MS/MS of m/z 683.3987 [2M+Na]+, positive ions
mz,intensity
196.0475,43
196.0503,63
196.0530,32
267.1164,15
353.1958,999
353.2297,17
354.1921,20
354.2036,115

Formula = C18H26N4O2
Smiles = CC(C)OC1CC(NC(=O)NCc2cn3ccccc3n2)C1(C)C
Instrument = Bruker timsTOF Pro 2
Collision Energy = 20/40/60 eV combined
Ccs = 270.6
